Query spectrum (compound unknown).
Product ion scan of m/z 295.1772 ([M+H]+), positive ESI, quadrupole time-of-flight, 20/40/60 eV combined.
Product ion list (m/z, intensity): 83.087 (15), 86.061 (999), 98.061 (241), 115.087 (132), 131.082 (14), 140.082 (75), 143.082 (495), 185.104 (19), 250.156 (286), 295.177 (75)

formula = C14H22N4O3
smiles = NC(=O)C1COCCN1Cc1noc(C2CCCCC2)n1
